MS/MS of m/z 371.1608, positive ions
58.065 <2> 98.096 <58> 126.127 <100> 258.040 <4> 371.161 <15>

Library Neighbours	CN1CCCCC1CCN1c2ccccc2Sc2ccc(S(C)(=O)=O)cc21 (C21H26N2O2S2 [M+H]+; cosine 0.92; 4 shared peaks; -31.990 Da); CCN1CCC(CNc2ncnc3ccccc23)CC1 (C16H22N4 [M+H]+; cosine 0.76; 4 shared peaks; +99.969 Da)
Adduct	[M+H]+
Formula	C21H26N2S2
Fragments	258.040 C14H12NS2+; 126.127 C8H16N+; 98.096 C6H12N+
Class	Organoheterocyclic compounds > Benzothiazines > Phenothiazines
Groups	tertiary amine, aniline nitrogen, thioether, benzene ring, piperidine
Smiles	c1cccc2c1N(CCC1CCCCN1C)c1cc(SC)ccc1S2
Instrument	Orbitrap ID-X
Collision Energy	30% (normalized)
